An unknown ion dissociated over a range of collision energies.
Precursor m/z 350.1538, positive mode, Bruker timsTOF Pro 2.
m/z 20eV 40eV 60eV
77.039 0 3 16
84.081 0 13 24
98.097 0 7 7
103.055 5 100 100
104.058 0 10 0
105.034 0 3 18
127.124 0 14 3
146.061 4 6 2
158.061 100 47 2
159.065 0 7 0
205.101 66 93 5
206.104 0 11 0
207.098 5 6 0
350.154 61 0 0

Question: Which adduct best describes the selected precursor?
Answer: [M+H]+
Question: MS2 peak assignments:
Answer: 158.061 C10H8NO+, 127.124 C7H15N2+, 84.081 C5H10N+, 77.039 C6H5+
Question: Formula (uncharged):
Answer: C17H23N3O3S
Question: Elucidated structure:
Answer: CS(=O)(=O)NCC1CCCCN1Cc1ncc(-c2ccccc2)o1
